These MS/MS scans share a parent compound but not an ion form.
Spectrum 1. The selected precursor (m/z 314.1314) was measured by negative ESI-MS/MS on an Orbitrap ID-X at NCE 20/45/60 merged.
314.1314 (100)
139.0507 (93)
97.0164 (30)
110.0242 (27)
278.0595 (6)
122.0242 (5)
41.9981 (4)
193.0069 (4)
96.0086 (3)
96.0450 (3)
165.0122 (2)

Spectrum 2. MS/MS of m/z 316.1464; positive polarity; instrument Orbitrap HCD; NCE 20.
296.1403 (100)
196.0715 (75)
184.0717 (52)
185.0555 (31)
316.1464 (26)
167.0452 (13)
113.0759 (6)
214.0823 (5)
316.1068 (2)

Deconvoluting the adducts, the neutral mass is 315.1387 from 314.1314 as [M-H]-, 315.1391 from 316.1464 as [M+H]+.
Composition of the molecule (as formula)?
C14H19F2N3O3
Determine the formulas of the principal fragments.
from the [M-H]- precursor, 139.0507 C6H7N2O2-, 122.0242 C6H4NO2-, 110.0242 C5H4NO2-, 97.0164 C4H3NO2-, 41.9981 CNO-
Report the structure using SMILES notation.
O=C1NC(=O)C2CN(C(=O)NCC3CCCCC3(F)F)CC12
